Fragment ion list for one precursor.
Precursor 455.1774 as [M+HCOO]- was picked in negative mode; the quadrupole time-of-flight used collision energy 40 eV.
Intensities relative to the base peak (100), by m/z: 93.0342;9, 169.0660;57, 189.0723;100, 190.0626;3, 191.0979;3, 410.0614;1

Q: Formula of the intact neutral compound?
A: C24H24F2N2O2
Q: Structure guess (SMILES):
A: C1CC(CNC(=O)CCc2ccc(-c3ccccc3F)o2)CN1c1ccc(F)cc1
